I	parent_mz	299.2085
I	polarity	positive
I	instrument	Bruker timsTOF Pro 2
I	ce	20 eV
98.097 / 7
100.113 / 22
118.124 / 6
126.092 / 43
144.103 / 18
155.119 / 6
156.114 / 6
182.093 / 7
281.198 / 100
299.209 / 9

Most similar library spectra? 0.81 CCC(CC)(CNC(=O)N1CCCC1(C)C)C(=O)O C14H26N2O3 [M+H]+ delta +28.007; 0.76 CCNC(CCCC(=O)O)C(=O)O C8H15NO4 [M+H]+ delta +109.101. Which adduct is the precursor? [M+H]+. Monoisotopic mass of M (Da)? 298.2005. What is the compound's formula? C14H26N4O3. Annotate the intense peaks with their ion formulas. 281.198 C14H25N4O2+; 182.093 C8H12N3O2+; 155.119 C8H15N2O+; 144.103 C7H14NO2+; 126.092 C7H12NO+; 118.124 C6H16NO+; 100.113 C6H14N+; 98.097 C6H12N+. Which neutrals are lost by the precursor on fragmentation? H2O (water) to 281.198. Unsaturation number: 4. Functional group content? alcohol; urea. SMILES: CCN(CC(C)(C)O)C(=O)NCc1noc(C(C)(C)C)n1. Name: 1-[(5-tert-butyl-1,2,4-oxadiazol-3-yl)methyl]-3-ethyl-3-(2-hydroxy-2-methylpropyl)urea.
